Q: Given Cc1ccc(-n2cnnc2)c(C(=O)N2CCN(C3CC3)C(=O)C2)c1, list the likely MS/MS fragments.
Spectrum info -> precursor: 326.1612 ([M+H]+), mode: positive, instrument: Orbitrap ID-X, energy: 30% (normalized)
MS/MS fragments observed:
mz|Relative intensity|Annotation
111.0916|15|C6H11N2+
113.1073|33|C6H13N2+
186.0663|100|C10H8N3O+
187.0868|14|C11H11N2O+
241.1088|12|C13H13N4O+
269.1037|9|C14H13N4O2+
298.1669|14|C16H20N5O+
326.1616|30|C17H20N5O2+
